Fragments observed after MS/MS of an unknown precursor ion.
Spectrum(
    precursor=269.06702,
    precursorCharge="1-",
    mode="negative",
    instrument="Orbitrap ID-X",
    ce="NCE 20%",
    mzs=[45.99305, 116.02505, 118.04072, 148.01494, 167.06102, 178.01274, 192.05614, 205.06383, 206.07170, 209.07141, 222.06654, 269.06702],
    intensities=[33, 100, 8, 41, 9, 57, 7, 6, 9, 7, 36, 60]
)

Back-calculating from [M-H]-, 269.06702 + 1.0073 yields a neutral mass of 270.0743 Da.
At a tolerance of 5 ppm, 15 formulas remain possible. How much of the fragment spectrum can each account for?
C8H11ClN8O -0.5 ppm, 48%
C8H10F4N4O2 +1.1 ppm, 11%
C11H12F2N4S -2.9 ppm, 56%
C13H10N4O3 -3.7 ppm, 100%
Under C13H10N4O3, m/z 148.01494 reads as C6H2N3O2-; under C11H12F2N4S it has no valid formula.
Taking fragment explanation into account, C13H10N4O3 ranks highest (-3.7 ppm; RDBE 11).
Working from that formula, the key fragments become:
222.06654 C13H8N3O-, loss of HNO2
178.01274 C6H2N4O3-, loss of C7H7
148.01494 C6H2N3O2-, loss of C7H7NO
116.02505 C6H2N3-, loss of C7H7NO3
45.99305 NO2-, loss of C13H9N3O
Chemical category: Organoheterocyclic compounds / Benzoxadiazoles
It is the C13H10N4O3 compound drawn as O=[N+]([O-])c1ccc(NCc2ccccc2)c2nonc12.
